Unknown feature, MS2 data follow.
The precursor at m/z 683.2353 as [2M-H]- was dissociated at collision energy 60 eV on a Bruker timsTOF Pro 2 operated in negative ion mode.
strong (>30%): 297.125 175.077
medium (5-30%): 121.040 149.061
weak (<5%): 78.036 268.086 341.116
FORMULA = C18H18N2O5
SMILES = CCC(NC(=O)c1cccc(C(=O)O)n1)c1ccc2c(c1)OCCO2
